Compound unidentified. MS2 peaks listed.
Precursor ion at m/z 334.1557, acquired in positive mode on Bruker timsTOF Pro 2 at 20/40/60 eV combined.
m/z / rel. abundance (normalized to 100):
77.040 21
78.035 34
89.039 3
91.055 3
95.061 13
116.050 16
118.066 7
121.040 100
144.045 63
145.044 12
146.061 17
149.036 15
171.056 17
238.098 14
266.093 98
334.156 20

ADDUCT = [M+H]+
FORMULA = C20H19N3O2
SMILES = O=C(c1cc(-c2ccccc2)no1)N(c1ccccn1)C1CCCC1
